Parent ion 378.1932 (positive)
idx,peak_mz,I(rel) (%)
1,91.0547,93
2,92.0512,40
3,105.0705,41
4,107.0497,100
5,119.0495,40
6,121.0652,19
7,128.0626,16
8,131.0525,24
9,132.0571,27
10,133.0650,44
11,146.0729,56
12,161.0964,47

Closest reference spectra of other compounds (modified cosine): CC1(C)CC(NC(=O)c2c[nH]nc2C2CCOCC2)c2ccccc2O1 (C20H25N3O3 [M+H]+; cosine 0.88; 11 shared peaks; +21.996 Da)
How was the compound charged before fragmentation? [M+H]+
Give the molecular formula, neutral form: C21H23N5O2
Main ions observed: 161.0964 C11H13O+, 107.0497 C7H7O+, 91.0547 C7H7+
Is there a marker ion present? 91.0547 = benzyl/tropylium
Putative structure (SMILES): CC1(C)CC(NC(=O)Nc2ccn(Cc3ccncc3)n2)c2ccccc2O1
Instrument: Bruker timsTOF Pro 2
CE: 60 eV
CCS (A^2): 185.7
